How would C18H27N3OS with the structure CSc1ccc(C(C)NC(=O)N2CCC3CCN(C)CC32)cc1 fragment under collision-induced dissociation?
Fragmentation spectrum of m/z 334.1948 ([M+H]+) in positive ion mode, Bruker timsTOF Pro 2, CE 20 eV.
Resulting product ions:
141.1389 94 C8H17N2+
151.0579 999 C9H11S+
167.1182 93 C9H15N2O+
184.1447 284 C9H18N3O+
334.1951 383 C18H28N3OS+
